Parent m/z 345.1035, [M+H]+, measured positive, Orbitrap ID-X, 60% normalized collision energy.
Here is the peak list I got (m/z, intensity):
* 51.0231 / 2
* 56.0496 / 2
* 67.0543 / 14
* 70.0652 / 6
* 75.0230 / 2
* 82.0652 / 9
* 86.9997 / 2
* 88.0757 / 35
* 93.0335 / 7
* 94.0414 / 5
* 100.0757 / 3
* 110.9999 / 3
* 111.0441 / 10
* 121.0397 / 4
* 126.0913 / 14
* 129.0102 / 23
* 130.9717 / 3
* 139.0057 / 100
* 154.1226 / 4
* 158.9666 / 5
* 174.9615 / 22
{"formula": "C15H21ClN2O3S", "smiles": "O=S(=O)(NCC1(N2CCOCC2)CCC1)c1ccccc1Cl"}
